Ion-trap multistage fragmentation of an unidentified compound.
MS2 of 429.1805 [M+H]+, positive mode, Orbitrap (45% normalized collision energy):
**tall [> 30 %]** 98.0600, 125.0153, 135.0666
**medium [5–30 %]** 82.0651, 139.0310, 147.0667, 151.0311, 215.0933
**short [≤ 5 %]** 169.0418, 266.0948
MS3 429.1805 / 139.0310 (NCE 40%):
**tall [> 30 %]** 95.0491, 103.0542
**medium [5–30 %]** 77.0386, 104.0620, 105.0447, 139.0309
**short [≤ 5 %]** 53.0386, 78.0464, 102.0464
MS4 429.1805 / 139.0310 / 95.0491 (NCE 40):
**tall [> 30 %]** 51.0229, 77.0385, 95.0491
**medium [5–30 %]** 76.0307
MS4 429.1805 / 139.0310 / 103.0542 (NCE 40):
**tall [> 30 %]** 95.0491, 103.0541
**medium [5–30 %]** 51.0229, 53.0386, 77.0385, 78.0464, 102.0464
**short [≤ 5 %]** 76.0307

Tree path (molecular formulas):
C21H26ClN6O2+, minus C13H18N6O2 gives C8H8Cl+, minus ClH gives C8H7+
So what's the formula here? C21H25ClN6O2. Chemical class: Organic acids and derivatives > Carboxylic acids and derivatives > Amino acids, peptides, and analogues. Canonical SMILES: NC1(C(=O)NC(CCO)c2ccc(Cl)cc2)CCN(c2ncnc3[nH]ccc23)CC1. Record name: capivasertib.
